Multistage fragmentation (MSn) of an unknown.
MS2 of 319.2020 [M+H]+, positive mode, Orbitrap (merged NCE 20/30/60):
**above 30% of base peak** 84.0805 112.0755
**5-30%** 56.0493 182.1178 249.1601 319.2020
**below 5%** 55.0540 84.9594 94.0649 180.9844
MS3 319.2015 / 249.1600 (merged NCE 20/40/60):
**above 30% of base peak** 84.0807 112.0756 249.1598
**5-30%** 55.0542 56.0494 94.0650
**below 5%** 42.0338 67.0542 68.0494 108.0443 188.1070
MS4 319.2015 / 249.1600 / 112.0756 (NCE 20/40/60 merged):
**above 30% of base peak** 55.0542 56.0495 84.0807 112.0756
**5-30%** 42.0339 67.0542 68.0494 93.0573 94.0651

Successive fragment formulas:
C18H27N2O3+, minus C4H6O gives C14H21N2O2+, minus C8H11NO gives C6H10NO+
Identify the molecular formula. C18H26N2O3
Best-matching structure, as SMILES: O(CC)c1ccc(NC(=O)C2CCN(C(=O)CCC)CC2)cc1
